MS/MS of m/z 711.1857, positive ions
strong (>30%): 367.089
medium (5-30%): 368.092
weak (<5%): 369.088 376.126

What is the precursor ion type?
[2M+Na]+
Neutral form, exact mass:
344.0995
Neutral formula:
C18H17FN2O2S
Instrument:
Bruker timsTOF Pro 2
Collision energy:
20/40/60 eV combined
Collision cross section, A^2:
249.4
